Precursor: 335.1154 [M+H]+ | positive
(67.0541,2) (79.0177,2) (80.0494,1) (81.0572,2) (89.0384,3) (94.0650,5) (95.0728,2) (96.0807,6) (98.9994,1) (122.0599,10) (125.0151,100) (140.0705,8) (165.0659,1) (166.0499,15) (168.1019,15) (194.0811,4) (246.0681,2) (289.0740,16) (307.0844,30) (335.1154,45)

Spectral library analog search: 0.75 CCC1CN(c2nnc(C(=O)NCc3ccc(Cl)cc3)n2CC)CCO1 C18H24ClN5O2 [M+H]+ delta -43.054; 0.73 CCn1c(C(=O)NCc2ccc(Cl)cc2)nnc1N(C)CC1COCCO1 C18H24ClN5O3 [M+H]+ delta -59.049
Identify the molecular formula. C17H19ClN2O3
Can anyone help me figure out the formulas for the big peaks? 307.0844 C15H16ClN2O3+; 289.0740 C15H14ClN2O2+; 168.1019 C9H14NO2+; 166.0499 C8H8NO3+; 125.0151 C7H6Cl+
Translate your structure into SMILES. CCOC(=O)c1[nH]c(C)c(C(=O)NCc2cccc(Cl)c2)c1C
Instrument: Orbitrap ID-X, MSn scans merged into one pseudo-MS2
Collision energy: merged NCE 15/20/40/60
